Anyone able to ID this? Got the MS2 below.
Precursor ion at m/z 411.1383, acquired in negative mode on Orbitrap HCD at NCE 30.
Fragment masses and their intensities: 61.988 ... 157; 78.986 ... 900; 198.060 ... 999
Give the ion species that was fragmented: [M-H]-
Chemical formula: C22H24N2O4S
Anyone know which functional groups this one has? amide; aniline nitrogen; sulfonamide; benzene ring; furan
Annotated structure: Cc1ccc(N(Cc2ccc(C(=O)NCc3ccco3)cc2)S(C)(=O)=O)cc1C
